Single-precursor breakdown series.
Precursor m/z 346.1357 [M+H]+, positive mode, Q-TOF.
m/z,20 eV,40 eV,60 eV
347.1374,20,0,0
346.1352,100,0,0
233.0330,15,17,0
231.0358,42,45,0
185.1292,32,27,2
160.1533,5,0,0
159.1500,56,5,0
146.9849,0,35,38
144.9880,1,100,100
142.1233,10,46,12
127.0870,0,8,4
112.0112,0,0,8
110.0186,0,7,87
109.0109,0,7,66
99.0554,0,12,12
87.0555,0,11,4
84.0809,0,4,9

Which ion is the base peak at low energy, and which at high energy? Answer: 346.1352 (C15H25ClN3O2S+) and 144.9880 (C6H6ClS+), respectively.
fragments: 231.0358 C9H12ClN2OS+, 185.1292 C9H17N2O2+, 159.1500 C8H19N2O+, 144.9880 C6H6ClS+, 142.1233 C8H16NO+, 110.0186 C6H6S+, 109.0109 C6H5S+, 99.0554 C4H7N2O+
formula: C15H24ClN3O2S
smiles: CC1CN(CCNC(=O)NCCc2ccc(Cl)s2)CC(C)O1
